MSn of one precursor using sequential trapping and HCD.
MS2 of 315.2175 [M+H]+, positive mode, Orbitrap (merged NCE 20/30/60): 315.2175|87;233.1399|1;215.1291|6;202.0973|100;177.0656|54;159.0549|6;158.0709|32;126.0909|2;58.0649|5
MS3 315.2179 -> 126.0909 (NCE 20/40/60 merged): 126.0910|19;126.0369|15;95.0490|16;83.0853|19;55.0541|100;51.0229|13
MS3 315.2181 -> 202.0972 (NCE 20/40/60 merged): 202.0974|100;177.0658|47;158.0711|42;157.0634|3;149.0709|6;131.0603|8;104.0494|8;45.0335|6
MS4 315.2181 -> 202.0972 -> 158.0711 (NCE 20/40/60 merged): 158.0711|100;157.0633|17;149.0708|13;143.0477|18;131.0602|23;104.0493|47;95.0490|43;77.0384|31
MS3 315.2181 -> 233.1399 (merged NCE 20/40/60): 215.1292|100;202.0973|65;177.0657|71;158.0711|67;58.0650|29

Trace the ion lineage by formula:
C18H27N4O+ -(C11H15N3)-> C7H12NO+
C18H27N4O+ -(C7H15N)-> C11H12N3O+ -(C2H4O)-> C9H8N3+
C18H27N4O+ -(C6H10)-> C12H17N4O+
1. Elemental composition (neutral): C18H26N4O
2. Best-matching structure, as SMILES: Cc1ccn2cc(C(=O)NCCN(C)C3CCCCC3)nc2c1
